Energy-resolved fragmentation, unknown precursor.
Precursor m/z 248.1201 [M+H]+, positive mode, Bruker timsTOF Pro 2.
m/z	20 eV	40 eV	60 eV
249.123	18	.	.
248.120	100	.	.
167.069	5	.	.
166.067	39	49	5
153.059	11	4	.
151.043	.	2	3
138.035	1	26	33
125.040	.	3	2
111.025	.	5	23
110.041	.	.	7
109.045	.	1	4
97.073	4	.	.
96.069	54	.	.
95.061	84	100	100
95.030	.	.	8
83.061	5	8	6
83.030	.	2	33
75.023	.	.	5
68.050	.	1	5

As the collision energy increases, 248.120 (C13H15FN3O+) gives way to 95.061 (C5H7N2+) as the dominant ion.
formula	C13H14FN3O
smiles	Cn1nccc1CN1CCOc2ccc(F)cc21
